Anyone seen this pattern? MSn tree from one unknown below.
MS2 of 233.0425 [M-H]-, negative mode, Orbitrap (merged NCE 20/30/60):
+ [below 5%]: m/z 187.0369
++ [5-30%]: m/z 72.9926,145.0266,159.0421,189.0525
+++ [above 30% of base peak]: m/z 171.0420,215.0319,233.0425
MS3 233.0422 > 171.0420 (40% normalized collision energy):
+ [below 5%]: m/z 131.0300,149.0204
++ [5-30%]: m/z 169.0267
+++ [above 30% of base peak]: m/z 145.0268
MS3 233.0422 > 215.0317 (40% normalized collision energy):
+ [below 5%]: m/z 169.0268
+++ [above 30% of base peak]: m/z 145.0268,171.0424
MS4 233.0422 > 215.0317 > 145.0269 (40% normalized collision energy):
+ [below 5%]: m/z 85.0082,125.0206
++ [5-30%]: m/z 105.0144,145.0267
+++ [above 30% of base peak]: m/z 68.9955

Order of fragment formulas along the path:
C10H8F3O3- -(CH2O3)-> C9H6F3-
C10H8F3O3- -(H2O)-> C10H6F3O2- -(C3H2O2)-> C7H4F3-
Question: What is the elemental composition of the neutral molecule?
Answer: C10H9F3O3
Question: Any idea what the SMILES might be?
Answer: O=C(O)C(O)Cc1cccc(C(F)(F)F)c1
